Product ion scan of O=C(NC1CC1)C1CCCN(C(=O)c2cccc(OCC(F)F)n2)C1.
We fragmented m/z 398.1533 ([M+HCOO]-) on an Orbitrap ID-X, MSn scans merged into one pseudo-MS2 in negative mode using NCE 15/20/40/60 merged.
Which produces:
44.998/100, 288.134/2, 332.140/7
352.146/7
